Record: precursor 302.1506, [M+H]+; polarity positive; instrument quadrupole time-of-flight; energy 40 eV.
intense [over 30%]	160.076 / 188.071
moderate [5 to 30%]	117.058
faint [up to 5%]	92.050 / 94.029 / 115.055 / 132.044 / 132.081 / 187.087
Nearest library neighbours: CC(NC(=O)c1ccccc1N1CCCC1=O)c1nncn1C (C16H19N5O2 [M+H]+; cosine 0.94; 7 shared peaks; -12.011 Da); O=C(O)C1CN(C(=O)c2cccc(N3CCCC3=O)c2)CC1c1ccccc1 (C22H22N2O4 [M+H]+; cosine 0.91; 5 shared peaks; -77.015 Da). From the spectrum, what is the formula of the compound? C16H19N3O3. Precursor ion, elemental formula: C16H20N3O3+. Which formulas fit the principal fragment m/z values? 188.071 C11H10NO2+; 160.076 C10H10NO+; 117.058 C8H7N+. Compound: 3-cyclopropaneamido-N-(2-oxopiperidin-3-yl)benzamide. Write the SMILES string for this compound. O=C(NC1CCCNC1=O)c1cccc(NC(=O)C2CC2)c1.
